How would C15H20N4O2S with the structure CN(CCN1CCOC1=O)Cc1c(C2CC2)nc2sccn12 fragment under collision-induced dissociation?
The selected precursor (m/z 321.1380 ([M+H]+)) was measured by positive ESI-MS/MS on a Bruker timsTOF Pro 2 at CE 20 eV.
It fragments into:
177.048 999 C9H9N2S+
157.098 294 C7H13N2O2+
114.056 67 C5H8NO2+
179.045 29
321.141 25 C15H21N4O2S+
178.047 20
Ion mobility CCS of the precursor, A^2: 166.9
